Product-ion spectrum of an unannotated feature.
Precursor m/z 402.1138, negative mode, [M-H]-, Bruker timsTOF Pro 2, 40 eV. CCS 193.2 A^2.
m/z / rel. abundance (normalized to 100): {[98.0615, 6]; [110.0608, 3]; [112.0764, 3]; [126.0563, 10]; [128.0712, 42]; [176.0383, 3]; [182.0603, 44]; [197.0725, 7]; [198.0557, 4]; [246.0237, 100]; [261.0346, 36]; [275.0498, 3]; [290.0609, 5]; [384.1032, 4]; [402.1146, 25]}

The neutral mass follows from [M-H]- as 402.1138 + 1.0073 = 403.1211 Da.
Formula: C19H21N3O5S, +2.2 ppm, RDBE 11 (one of 157 candidates at 10 ppm).
Observed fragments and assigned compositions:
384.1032 C19H18N3O4S-, loss of water (H2O)
290.0609 C13H12N3O3S-, loss of C6H8O2
275.0498 C13H11N2O3S-, loss of C6H9NO2
261.0346 C12H9N2O3S-, loss of C7H11NO2
246.0237 C12H8NO3S-, loss of C7H12N2O2
128.0712 C6H10NO2-, loss of C13H10N2O3S
126.0563 C6H8NO2-, loss of C13H12N2O3S
110.0608 C6H8NO-, loss of C13H12N2O4S
98.0615 C5H8NO-, loss of C14H12N2O4S
Result: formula C19H21N3O5S, SMILES c1cc(S(=O)(=O)NCC2(C(N)=O)CCOCC2)c2cccc3c2c1N(C)C3=O
